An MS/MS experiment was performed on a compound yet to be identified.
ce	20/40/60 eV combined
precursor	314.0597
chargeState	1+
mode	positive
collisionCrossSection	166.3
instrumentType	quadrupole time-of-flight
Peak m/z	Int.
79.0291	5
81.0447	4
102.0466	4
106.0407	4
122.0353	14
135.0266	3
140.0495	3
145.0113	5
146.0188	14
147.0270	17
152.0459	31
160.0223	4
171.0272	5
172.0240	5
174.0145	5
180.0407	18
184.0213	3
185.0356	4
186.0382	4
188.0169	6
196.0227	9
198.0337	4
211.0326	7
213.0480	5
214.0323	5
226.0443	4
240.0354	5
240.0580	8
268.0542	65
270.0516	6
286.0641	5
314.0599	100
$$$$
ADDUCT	[M+H-CH3OH]+
FRAGMENTS	268.0542 C14H10N3OS+, 152.0459 C6H6N3O2+, 147.0270 C9H7S+, 146.0188 C9H6S+, 122.0353 C5H4N3O+
FORMULA	C16H15N3O4S
SMILES	COCc1c(C(=O)Nc2ccn(CC(=O)O)n2)sc2ccccc12
